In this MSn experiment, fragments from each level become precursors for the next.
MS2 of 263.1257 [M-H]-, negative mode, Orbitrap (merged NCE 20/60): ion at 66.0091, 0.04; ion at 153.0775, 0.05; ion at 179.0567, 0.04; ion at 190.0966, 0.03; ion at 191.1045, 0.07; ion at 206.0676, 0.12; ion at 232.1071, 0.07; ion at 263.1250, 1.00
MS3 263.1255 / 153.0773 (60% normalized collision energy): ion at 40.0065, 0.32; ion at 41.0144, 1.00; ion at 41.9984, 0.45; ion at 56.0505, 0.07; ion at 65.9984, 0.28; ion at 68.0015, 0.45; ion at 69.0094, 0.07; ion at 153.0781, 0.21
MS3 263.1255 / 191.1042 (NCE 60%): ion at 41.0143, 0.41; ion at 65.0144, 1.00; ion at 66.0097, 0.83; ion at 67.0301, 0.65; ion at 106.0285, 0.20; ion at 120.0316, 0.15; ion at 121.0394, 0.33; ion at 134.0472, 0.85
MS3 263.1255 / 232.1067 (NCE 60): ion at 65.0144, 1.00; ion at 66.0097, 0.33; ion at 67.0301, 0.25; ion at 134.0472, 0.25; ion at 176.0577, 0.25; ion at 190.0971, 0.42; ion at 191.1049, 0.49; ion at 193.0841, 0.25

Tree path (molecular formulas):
C11H15N6O2-, minus C5H6N2O gives C6H9N4O-
C11H15N6O2-, minus C3H4O2 gives C8H11N6-
C11H15N6O2-, minus CH3O gives C10H12N6O-
formula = C11H16N6O2
smiles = COCc1cc(=O)n2[nH]c(N3CCNCC3)nc2n1
